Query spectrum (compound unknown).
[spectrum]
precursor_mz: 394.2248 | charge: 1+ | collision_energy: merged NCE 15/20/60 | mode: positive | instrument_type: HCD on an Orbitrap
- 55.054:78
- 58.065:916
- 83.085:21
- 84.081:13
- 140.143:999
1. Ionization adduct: [M+H]+
2. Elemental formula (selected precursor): C22H28N5O2+
3. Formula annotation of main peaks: 140.143 C9H18N+; 58.065 C3H8N+; 55.054 C4H7+
4. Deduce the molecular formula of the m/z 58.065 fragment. C3H8N+
5. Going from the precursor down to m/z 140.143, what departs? C13H10N4O2
6. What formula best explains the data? C22H27N5O2
7. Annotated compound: Branaplam
8. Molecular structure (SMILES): CC1(C)CC(Oc2ccc(-c3ccc(-c4cn[nH]c4)cc3O)nn2)CC(C)(C)N1
